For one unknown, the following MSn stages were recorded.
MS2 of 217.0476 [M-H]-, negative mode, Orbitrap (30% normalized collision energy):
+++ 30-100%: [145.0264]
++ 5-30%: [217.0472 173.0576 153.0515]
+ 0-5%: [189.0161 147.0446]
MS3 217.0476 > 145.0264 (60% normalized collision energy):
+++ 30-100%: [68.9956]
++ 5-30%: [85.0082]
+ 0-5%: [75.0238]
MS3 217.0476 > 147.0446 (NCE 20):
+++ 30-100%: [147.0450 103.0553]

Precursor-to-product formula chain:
C10H8F3O2- -(C3H4O2)-> C7H4F3-
C10H8F3O2- -(CHF3)-> C9H7O2-
Candidate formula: C10H9F3O2. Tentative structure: O=C(O)CCc1cccc(C(F)(F)F)c1.
